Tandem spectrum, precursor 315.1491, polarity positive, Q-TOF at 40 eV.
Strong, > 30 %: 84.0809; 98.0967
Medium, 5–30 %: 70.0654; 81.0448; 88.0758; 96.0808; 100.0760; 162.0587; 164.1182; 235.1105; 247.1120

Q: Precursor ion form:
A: [M+H]+
Q: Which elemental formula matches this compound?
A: C13H22N4O3S
Q: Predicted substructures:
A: tertiary amine; sulfonamide; piperidine; morpholine; imidazole
Q: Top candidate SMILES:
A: O=S(=O)(C1CCCN(Cc2ncc[nH]2)C1)N1CCOCC1
